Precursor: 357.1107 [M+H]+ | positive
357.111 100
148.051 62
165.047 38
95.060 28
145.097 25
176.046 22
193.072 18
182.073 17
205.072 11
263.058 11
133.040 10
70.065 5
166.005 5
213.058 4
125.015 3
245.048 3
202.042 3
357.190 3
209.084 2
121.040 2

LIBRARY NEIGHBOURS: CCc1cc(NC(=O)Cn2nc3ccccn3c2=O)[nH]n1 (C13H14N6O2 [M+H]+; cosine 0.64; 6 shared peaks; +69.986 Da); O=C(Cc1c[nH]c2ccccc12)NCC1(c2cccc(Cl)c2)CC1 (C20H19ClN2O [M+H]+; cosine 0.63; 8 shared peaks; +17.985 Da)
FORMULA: C18H17ClN4O2
FRAGMENTS: 205.072 C9H9N4O2+; 193.072 C8H9N4O2+; 182.073 C10H13ClN+; 176.046 C8H6N3O2+; 165.047 C10H10Cl+; 148.051 C7H6N3O+; 133.040 C7H5N2O+; 70.065 C4H8N+
DIAGNOSTIC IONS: 125.015 = chlorobenzyl, 70.065 = pyrrolinium (proline/pyrrolidine immonium)
SMILES: C1CC(c2ccccc2Cl)N(C(=O)Cn2nc3ccccn3c2=O)C1
INSTRUMENT: Orbitrap ID-X
COLLISION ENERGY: NCE 20
